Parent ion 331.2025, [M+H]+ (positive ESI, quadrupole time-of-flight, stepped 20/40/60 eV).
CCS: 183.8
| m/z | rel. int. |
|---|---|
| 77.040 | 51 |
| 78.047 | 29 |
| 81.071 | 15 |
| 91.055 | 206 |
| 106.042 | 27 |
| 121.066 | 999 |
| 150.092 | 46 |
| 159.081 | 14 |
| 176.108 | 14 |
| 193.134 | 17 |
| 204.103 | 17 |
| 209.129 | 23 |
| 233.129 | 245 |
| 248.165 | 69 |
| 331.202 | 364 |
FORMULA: C19H26N2O3
SMILES: C#CCNC(=O)CN(Cc1cccc(OC)c1)C1CCC(O)CC1
